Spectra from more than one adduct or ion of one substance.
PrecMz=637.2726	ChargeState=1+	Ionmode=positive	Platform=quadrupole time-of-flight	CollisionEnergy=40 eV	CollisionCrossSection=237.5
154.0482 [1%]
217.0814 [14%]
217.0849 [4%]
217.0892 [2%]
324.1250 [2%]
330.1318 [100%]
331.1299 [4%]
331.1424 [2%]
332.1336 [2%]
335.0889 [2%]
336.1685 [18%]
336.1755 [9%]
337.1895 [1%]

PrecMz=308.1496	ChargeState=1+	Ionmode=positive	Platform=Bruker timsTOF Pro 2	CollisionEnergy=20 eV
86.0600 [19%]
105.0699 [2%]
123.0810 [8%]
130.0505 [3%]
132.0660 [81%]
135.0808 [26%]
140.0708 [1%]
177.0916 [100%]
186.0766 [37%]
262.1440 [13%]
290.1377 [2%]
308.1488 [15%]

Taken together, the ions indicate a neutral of 307.1417 from 637.2726 as [2M+Na]+, 307.1423 from 308.1496 as [M+H]+.
{"formula": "C16H21NO5", "fragments": "from the [M+H]+ precursor, 186.0766 C8H12NO4+; 177.0916 C11H13O2+; 135.0808 C9H11O+; 132.0660 C5H10NO3+; 86.0600 C4H8NO+", "smiles": "Cc1cc(C)cc(OCCC(=O)N2CCOCC2C(=O)O)c1"}
